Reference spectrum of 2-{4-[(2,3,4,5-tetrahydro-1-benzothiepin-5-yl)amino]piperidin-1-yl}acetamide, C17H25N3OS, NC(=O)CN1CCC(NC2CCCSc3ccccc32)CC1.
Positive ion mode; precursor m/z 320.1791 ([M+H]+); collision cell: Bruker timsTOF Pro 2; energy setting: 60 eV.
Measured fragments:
91.0548 (39, C7H7+), 115.0546 (17, C9H7+), 128.0623 (5, C10H8+), 129.0705 (29, C10H9+), 130.0781 (46, C10H10+), 134.0190 (9, C8H6S+), 135.0267 (100, C8H7S+), 148.0343 (4, C9H8S+)
CCS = 172.2
